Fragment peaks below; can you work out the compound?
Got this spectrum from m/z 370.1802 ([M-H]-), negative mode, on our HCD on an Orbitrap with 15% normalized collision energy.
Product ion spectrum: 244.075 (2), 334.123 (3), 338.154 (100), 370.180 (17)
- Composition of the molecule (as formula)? C17H29N3O4S
- Assigned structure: COC1(CS(=O)(=O)NC2CC(Cn3cccn3)CC2O)CCCCC1
